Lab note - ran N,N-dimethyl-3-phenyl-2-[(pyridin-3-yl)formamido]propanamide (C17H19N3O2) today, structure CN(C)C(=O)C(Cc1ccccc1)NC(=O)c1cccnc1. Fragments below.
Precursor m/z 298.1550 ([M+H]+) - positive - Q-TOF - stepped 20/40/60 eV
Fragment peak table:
225.103 (100%)
106.029 (27%)
124.112 (24%)
133.065 (23%)
79.041 (20%)
134.048 (17%)
78.034 (14%)
80.049 (6%)
196.077 (6%)
253.098 (6%)
298.157 (6%)
108.044 (5%)
180.081 (4%)
198.093 (4%)
77.038 (4%)
CCS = 176.8
